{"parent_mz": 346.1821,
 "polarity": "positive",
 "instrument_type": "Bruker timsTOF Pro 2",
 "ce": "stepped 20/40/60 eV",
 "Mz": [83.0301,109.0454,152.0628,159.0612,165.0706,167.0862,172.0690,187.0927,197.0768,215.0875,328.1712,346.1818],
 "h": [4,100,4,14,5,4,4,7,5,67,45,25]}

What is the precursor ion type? [M+H]+. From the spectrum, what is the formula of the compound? C20H24FNO3. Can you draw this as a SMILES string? C(NCc1cccc(OCc2ccccc2F)c1)C1(O)CCOCC1. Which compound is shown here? 4-{[({3-[(2-fluorophenyl)methoxy]phenyl}methyl)amino]methyl}oxan-4-ol.
